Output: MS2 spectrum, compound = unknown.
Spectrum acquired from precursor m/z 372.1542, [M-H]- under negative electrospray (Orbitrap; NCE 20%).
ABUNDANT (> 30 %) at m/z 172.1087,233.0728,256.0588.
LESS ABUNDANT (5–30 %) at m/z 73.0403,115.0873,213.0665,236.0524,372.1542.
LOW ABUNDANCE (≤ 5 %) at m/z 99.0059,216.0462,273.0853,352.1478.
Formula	C17H22F3N3O3
Groups	amide, secondary amine, urea, benzene ring, trifluoromethyl
Smiles	CC(C)(C)NC(=O)NC(=O)CNC1Cc2ccccc2OC1C(F)(F)F
